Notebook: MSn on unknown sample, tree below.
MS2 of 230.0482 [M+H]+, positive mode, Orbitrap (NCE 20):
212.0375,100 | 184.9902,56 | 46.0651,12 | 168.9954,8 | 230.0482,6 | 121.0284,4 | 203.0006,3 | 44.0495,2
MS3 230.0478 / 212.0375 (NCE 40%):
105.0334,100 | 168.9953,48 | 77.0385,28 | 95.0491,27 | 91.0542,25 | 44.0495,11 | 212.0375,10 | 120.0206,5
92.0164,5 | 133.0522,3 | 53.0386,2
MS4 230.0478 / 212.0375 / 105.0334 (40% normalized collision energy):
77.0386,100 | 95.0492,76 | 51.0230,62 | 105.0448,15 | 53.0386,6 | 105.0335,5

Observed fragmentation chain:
C9H12NO4S+, minus H2O gives C9H10NO3S+, minus C2H5NO2S gives C7H5O+
- What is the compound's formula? C9H11NO4S
- Annotated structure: CN(C)S(=O)(=O)c1ccccc1C(=O)O
